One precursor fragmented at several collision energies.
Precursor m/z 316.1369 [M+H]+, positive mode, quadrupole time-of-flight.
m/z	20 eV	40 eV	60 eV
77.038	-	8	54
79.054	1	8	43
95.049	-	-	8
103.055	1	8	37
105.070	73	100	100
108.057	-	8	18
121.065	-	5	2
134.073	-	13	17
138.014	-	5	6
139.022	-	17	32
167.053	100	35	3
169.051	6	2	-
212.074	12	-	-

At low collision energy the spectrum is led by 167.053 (C9H11OS+); at high energy, 105.070 (C8H9+) takes over.
1. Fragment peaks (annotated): 212.074 C10H14NO2S+; 167.053 C9H11OS+; 139.022 C7H7OS+; 108.057 C7H8O+; 105.070 C8H9+; 103.055 C8H7+; 79.054 C6H7+; 77.038 C6H5+
2. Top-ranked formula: C18H21NO2S
3. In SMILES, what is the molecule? c1cc(SC(C)C(=O)NC(C)c2ccccc2)ccc1OC
